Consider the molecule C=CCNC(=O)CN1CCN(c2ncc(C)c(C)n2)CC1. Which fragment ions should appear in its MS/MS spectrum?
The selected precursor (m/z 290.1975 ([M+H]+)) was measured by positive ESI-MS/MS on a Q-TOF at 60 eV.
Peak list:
- +++ [over 30%]: 80.0497,107.0606,150.1031,176.1186
- ++ [5 to 30%]: 82.0654,124.0873,148.0877,161.0949
